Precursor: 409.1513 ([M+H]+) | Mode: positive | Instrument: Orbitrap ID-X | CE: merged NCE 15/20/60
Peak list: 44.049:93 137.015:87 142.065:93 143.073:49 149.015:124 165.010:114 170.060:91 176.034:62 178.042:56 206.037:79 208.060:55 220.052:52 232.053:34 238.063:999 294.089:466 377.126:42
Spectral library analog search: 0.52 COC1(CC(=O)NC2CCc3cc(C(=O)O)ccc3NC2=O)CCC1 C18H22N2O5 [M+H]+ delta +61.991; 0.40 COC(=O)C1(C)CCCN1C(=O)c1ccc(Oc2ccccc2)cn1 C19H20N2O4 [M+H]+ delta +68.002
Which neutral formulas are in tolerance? C20H25ClN2O5 (-2.9 ppm), C16H21ClF4N6 (-3.0 ppm), C20H31Cl2FOS (-4.0 ppm); 83 CHNOPSFCl formulas within 5 ppm
Composition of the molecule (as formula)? C20H25ClN2O5
Top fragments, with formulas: 294.089 C15H17ClNO3+; 238.063 C12H13ClNO2+; 142.065 C10H8N+
Which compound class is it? Hydropyridines
Annotated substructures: ester, methoxy, primary amine, benzene ring, aryl chloride
Inferred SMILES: CCOC(=O)C1=C(COCCN)NC(C)=C(C(=O)OC)C1c1ccccc1Cl
Any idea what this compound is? Levamlodipine
